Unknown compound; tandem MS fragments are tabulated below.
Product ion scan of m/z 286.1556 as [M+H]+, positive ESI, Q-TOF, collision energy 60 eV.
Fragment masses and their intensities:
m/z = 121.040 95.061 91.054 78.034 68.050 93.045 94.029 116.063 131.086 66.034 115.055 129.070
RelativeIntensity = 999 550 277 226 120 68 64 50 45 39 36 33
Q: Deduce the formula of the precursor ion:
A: C16H20N3O2+
Q: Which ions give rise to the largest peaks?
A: 121.040 C6H5N2O+; 95.061 C5H7N2+; 91.054 C7H7+
Q: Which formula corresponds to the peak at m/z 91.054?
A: C7H7+
Q: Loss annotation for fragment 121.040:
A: C10H15NO
Q: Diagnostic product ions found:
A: 91.054 = benzyl/tropylium
Q: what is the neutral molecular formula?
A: C16H19N3O2
Q: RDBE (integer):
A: 9
Q: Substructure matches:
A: alcohol, urea, benzene ring, pyridine
Q: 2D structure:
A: O=C(Nc1cccnc1)NC(CCCO)c1ccccc1
